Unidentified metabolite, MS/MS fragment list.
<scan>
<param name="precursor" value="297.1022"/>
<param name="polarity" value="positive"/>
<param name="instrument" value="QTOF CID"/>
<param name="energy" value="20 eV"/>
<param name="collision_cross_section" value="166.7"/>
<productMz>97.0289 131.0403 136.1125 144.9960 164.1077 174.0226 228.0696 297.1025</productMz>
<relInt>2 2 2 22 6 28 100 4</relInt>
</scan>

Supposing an [M+H]+ ion, M works out to 297.1022 - 1.0073 = 296.0949 Da.
Of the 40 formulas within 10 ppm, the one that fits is C12H16N4O3S (+2.1 ppm, RDBE 7).
Consistent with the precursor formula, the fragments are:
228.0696 C10H14NO3S+, loss of C2H3N3
174.0226 C6H8NO3S+, loss of C6H9N3
144.9960 C5H5O3S+, loss of C7H12N4
Cleaved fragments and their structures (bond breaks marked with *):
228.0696 *C1CCCN(S(=O)(=O)c2ccc(C)o2)C1
144.9960 *S(=O)(=O)c1ccc(C)o1
Output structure Cc1ccc(S(=O)(=O)N2CCCC(n3ccnn3)C2)o1, formula C12H16N4O3S.
